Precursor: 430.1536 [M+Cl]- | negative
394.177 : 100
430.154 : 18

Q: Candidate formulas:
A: C22H25N3O4 (-0.8 ppm), C10H25F4N9OS (+0.8 ppm), C15H25N9O2S (-2.5 ppm); 44 CHNOPSFCl formulas within 5 ppm
Q: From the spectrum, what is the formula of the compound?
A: C22H25N3O4
Q: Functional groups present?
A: amide, benzene ring, pyrrolidine
Q: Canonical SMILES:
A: CCOc1ccccc1C(=O)N1CCCC1C(=O)Nc1cccc(C(=O)NC)c1
Q: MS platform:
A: Orbitrap ID-X
Q: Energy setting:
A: NCE 15%
